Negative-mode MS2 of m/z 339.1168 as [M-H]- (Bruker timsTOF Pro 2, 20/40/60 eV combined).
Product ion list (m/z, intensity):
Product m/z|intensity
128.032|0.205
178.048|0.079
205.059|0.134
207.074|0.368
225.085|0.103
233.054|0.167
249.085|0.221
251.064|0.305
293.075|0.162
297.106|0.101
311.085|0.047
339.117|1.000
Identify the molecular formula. C16H18F2N2O4
Functional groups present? ester, amide, benzene ring, pyrrolidine, aryl fluoride
What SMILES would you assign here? CCOC(=O)c1cc(F)c(F)cc1NC(=O)C1CCN(C(C)=O)C1
